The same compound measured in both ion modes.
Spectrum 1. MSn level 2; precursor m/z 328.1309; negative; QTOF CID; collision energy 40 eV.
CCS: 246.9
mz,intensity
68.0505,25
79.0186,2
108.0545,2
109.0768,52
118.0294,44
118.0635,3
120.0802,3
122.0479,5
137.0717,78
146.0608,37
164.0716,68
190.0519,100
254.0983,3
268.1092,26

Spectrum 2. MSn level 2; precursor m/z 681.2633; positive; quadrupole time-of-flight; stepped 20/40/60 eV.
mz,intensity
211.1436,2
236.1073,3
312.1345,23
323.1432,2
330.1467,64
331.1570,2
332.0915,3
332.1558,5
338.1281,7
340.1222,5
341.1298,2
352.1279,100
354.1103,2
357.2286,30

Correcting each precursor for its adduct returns 329.1382 from 328.1309 as [M-H]-; 329.1370 from 681.2633 as [2M+Na]+.
1. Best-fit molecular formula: C17H19N3O4
2. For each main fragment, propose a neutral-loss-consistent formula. from the [2M+Na]+ precursor, 352.1279 C17H19N3NaO4+, 312.1345 C17H18N3O3+
3. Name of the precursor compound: 3-[4-(2,5,6-trimethyl-3-oxo-2,3-dihydropyridazine-4-amido)phenyl]propanoic acid
4. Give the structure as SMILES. Cc1nn(C)c(=O)c(C(=O)Nc2ccc(CCC(=O)O)cc2)c1C
